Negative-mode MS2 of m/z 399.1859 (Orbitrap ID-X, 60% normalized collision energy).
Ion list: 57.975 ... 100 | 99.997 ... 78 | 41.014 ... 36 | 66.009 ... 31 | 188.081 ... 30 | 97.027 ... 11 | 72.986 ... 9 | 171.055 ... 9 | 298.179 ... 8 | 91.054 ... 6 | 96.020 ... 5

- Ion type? [M-H]-
- Top-ranked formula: C21H28N4O2S
- Compound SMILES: CC(C)C1CCC(C(=O)NC(Cc2ccccc2)C(=O)Nc2nncs2)CC1
